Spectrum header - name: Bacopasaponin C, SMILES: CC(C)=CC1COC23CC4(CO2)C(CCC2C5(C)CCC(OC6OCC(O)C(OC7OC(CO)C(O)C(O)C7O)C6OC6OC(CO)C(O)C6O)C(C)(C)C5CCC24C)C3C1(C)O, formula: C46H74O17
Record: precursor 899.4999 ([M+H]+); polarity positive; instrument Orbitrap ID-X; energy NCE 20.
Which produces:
strong (>30%): 455.3519 [C30H47O3+] 473.3621 [C30H49O4+]
medium (5-30%): 97.0282 [C5H5O2+] 115.0387 [C5H7O3+] 123.1165 133.0492 [C5H9O4+] 145.0494 [C6H9O4+] 437.3414 [C30H45O2+]
